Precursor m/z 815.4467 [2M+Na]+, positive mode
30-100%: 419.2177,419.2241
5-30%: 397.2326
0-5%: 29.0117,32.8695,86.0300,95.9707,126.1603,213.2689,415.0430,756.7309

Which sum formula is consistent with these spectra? C21H28N6O2. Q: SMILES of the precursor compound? CC1CCCN(c2cc(C(=O)N3CCCC(c4cc(C(N)=O)[nH]n4)C3)ccn2)C1. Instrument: Bruker timsTOF Pro 2. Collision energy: 40 eV. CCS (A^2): 280.5.
